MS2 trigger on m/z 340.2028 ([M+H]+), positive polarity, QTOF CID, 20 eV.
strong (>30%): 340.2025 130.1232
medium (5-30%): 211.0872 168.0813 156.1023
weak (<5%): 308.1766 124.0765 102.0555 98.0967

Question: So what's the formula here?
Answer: C20H25N3O2
Question: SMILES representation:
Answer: C(NC(=O)N1CCCC(COC)C1)c1ccc(-c2cccnc2)cc1
